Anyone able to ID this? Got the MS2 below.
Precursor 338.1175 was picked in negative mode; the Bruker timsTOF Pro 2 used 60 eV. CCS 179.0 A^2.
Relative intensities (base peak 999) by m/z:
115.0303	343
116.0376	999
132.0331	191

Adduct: [M-H]-. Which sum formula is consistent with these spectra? C15H21N3O4S. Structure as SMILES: COCC1CN(S(=O)(=O)c2c[nH]c3ncccc23)CC(C)(C)O1.
